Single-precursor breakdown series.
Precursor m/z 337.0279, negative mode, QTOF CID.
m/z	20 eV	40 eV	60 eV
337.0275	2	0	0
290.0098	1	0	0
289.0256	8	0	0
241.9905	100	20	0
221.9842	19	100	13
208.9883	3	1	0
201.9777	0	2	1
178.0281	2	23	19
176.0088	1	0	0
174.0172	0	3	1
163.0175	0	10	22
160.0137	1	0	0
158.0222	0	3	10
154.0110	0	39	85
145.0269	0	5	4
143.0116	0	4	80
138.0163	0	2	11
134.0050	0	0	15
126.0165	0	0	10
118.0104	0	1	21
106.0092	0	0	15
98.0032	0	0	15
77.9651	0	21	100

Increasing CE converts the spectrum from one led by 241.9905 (C7H4F4NO2S-) to one led by 77.9651 (NO2S-).
adduct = [M-H]-
fragments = 241.9905 C7H4F4NO2S-; 221.9842 C7H3F3NO2S-; 163.0175 C7H3F4-; 143.0116 C7H2F3-; 77.9651 NO2S-
formula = C12H10F4N2O3S
smiles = O=S(=O)(NCCc1cnoc1)c1cc(C(F)(F)F)ccc1F
